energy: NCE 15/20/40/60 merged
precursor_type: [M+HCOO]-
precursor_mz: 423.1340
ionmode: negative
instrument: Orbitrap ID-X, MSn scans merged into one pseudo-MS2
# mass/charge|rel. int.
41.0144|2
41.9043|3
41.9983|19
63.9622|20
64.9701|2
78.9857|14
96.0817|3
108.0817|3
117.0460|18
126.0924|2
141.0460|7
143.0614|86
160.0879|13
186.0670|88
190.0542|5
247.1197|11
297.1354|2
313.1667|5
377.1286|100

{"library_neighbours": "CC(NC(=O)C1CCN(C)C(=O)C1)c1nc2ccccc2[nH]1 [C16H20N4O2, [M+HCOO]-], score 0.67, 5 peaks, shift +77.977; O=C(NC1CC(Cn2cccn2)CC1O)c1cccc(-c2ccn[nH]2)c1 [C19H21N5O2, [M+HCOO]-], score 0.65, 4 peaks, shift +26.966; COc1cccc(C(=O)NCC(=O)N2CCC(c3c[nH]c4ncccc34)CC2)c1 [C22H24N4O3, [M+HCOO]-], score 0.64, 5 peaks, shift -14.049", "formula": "C17H22N4O4S", "fragments": "377.1286 C17H21N4O4S-, 186.0670 C10H8N3O-, 160.0879 C9H10N3-, 143.0614 C9H7N2-, 117.0460 C7H5N2-, 78.9857 CH3O2S-, 63.9622 O2S-, 41.9983 CNO-", "neutral_losses": "CH2O2 (formic acid from the adduct) to 377.1286", "smiles": "CC(NC(=O)N1CCOC2(CCS(=O)(=O)C2)C1)c1nc2ccccc2[nH]1"}
